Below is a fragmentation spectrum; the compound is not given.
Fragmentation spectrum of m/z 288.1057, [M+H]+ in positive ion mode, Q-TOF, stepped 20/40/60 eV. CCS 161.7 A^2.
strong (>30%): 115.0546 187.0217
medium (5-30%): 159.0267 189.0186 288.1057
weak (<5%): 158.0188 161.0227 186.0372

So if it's [M+H]+, the molecule itself is 288.1057 - 1.0073 = 287.0984 Da.
Neutral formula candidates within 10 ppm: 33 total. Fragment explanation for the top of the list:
C16H17NO2S +1.5 ppm, 96%
C9H14FN7OS +6.8 ppm, 96%
C8H16ClF2N5O2 +8.2 ppm, 96%
Fragment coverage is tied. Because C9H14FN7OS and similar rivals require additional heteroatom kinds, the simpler C16H17NO2S is chosen (+1.5 ppm; RDBE 9).
Peak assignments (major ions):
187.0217 C11H7OS+, loss of C5H11NO
159.0267 C10H7S+, loss of C6H11NO2
Taken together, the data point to O=C(NC1CCCOC1)c1cscc1-c1ccccc1 (C16H17NO2S).
